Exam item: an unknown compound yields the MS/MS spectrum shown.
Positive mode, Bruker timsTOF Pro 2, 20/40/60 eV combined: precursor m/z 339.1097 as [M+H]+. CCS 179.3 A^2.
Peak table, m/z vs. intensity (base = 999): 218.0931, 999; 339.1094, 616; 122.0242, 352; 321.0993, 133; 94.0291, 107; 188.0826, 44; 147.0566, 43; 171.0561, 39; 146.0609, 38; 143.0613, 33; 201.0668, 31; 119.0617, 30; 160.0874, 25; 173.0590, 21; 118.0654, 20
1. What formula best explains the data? C17H14N4O4
2. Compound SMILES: Cc1[nH]nc(NC(=O)c2cccnc2O)c1-c1ccc2c(c1)OCO2
